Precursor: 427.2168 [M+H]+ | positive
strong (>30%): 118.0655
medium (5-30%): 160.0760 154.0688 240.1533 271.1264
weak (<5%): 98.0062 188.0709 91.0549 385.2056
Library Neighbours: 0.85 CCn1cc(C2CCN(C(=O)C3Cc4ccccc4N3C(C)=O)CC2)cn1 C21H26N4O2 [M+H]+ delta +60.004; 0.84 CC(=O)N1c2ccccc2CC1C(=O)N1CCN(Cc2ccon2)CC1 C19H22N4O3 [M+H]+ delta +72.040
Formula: C23H30N4O2S
Fragments: 160.0760 C10H10NO+, 154.0688 C8H12NS+, 118.0655 C8H8N+
Groups: amide, tertiary amine, benzene ring, piperazine, thiazole
Smiles: CC(=O)N1c2ccccc2CC1C(=O)N1CCN(Cc2csc(C(C)(C)C)n2)CC1
Instrument: Bruker timsTOF Pro 2
Collision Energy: 40 eV
Ccs: 203.4
